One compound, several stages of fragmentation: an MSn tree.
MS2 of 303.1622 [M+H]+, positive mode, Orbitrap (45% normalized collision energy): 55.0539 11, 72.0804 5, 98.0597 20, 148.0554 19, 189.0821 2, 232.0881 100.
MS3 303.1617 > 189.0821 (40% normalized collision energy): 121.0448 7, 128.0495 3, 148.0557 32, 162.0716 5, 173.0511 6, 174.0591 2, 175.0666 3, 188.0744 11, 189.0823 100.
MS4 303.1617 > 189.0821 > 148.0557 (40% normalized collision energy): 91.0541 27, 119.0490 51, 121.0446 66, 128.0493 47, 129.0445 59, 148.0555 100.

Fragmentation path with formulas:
C16H20FN4O+ -(C5H10N2O)-> C11H10FN2+ -(C2H3N)-> C9H7FN+
FORMULA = C16H19FN4O
SMILES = c1cc(-n2ccnc2C)c(CNC(=O)N2CCCC2)cc1F
